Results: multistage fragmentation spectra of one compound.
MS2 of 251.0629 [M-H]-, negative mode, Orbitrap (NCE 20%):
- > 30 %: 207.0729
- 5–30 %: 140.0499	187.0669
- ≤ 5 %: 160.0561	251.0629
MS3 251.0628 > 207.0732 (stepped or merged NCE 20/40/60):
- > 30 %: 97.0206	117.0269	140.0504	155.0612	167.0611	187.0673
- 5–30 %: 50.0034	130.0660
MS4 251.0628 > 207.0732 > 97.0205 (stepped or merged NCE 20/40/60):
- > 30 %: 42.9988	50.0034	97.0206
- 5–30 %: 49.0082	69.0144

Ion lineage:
C12H9F2N2O2- -(CO2)-> C11H9F2N2- -(C7H7F)-> C4H2FN2-
Q: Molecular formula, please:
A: C12H10F2N2O2
Q: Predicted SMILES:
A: Cc1ccccc1-n1ncc(C(=O)O)c1C(F)F
Q: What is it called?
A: 5-(difluoromethyl)-1-(2-methylphenyl)-1H-pyrazole-4-carboxylic acid
